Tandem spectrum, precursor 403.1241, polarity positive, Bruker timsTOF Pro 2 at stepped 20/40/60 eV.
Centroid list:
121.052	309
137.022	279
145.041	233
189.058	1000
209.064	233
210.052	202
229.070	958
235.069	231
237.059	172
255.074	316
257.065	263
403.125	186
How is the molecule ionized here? [M+H]+
Monoisotopic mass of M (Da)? 402.1164
What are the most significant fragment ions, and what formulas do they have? 255.074 C12H10F3N2O+; 235.069 C12H9F2N2O+; 145.041 C8H5N2O+
What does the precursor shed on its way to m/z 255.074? C5H4N6
Which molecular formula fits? C17H13F3N8O
rdbe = 14
Output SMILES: FC(F)(F)C1(c2nc(-c3ccccc3)no2)CCN(c2nccn3nnnc23)C1
Give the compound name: 3-phenyl-5-(1-{[1,2,3,4]tetrazolo[1,5-a]pyrazin-8-yl}-3-(trifluoromethyl)pyrrolidin-3-yl)-1,2,4-oxadiazole
